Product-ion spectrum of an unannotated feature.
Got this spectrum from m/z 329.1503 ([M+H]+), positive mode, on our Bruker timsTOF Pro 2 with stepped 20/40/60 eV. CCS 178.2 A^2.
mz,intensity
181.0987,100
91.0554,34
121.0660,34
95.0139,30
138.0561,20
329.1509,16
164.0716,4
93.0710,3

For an [M+H]+ ion, the uncharged species has mass 329.1503 - 1.0073 = 328.1430 Da.
The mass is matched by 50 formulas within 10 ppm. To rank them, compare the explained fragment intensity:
C11H20N8O2S +0.1 ppm, 100%
C15H21FN2O5 -1.3 ppm, 100%
C18H20N2O4 +2.2 ppm, 100%
Coverage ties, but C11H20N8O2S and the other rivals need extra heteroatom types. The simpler C18H20N2O4 is right (+2.2 ppm; RDBE 10).
Top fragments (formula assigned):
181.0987 C9H13N2O2+, loss of C9H8O2
164.0716 C9H10NO2+, loss of C9H11NO2
138.0561 C7H8NO2+, loss of C11H13NO2
121.0660 C8H9O+, loss of C10H12N2O3
95.0139 C5H3O2+, loss of C13H18N2O2
91.0554 C7H7+, loss of C11H14N2O4; benzyl/tropylium
Structural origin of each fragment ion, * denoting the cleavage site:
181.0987 *N1CCN(C(=O)c2ccco2)CC1
121.0660 *Cc1ccccc1OC
95.0139 *C(=O)c1ccco1
91.0554 *Cc1ccccc1*
So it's COc1ccccc1CC(=O)N1CCN(C(=O)c2ccco2)CC1, which fits C18H20N2O4.
